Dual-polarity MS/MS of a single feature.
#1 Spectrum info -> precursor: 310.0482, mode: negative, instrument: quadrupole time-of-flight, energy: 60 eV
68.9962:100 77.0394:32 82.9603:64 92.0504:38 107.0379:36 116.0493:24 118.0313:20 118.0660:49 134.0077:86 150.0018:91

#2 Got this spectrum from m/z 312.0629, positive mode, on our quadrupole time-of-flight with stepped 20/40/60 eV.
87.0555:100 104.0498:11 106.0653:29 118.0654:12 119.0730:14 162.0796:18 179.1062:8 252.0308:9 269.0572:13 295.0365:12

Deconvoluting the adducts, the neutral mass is 311.0555 from 310.0482 as [M-H]-, 311.0556 from 312.0629 as [M+H]+.
- Formula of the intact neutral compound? C10H12F3N3O3S
- Major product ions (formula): from the [M+H]+ precursor, 295.0365 C10H10F3N2O3S+, 269.0572 C9H12F3N2O2S+, 119.0730 C8H9N+, 106.0653 C7H8N+, 87.0555 C3H7N2O+
- Translate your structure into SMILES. NC(=O)NCCNc1ccccc1S(=O)(=O)C(F)(F)F
